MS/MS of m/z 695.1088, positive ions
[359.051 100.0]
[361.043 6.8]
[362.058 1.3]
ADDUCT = [2M+Na]+
FORMULA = C15H16N2O3S2
INSTRUMENT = Bruker timsTOF Pro 2
COLLISION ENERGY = 20 eV
CCS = 253.0
